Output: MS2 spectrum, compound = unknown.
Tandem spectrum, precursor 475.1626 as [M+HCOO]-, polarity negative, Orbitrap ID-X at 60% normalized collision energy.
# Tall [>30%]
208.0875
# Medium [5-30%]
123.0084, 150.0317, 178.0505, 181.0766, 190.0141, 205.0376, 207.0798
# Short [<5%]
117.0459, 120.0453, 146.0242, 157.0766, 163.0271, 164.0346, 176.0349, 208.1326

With [M+HCOO]- as the ion type, we get M = 475.1626 - 44.9982 = 430.1644.
There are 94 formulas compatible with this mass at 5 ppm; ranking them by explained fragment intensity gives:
C15H24FN8O4P +0.4 ppm, 100%
C24H22N4O4 +0.7 ppm, 100%
C17H22N10O2S -0.9 ppm, 100%
C14H20F2N10O4 +1.6 ppm, 100%
C21H23FN4O5 -2.0 ppm, 100%
Tie-break: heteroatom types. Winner C24H22N4O4 (+0.7 ppm, RDBE 16); runner-up C17H22N10O2S needs more element kinds.
Product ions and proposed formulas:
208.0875 C13H10N3-, loss of C12H13NO6
207.0798 C13H9N3-, loss of C12H14NO6
178.0505 C9H8NO3-, loss of C16H15N3O3
It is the C24H22N4O4 compound drawn as COc1ccc(C(=O)NCC(=O)Nc2ccc(-n3cnc4ccccc43)cc2)cc1OC.
